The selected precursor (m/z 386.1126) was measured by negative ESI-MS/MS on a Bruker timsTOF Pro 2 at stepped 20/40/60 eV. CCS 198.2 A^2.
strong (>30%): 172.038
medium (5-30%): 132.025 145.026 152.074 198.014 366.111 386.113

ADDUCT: [M-H]-
FORMULA: C17H17F4N3O3
FRAGMENTS: 172.038 C8H5F3N-, 145.026 C7H4F3-
NAME: 1-[2-(3,5-difluorophenyl)-2,2-difluoroethyl]-3-[5-(oxan-4-yl)-1,2-oxazol-3-yl]urea
SMILES: O=C(NCC(F)(F)c1cc(F)cc(F)c1)Nc1cc(C2CCOCC2)on1
